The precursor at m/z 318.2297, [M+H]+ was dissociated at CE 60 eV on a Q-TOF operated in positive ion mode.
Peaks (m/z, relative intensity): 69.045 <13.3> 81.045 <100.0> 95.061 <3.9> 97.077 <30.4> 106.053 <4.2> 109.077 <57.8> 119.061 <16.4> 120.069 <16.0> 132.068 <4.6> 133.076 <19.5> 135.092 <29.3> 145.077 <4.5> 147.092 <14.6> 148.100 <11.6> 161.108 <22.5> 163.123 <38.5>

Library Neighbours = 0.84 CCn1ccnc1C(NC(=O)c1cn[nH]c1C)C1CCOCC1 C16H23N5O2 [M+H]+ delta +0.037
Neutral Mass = 317.2216
Formula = C17H27N5O
Smiles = CCn1cc(CNC(c2nccn2CC)C2CCOCC2)cn1
